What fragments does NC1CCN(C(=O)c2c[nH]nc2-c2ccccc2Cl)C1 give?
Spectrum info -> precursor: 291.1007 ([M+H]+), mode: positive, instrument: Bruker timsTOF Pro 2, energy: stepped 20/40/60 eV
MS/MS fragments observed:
Large (30-100%) at m/z 205.017.
Medium (5-30%) at m/z 87.093 / 111.001 / 123.001 / 150.011 / 178.006 / 291.101.
Small (0-5%) at m/z 149.016.
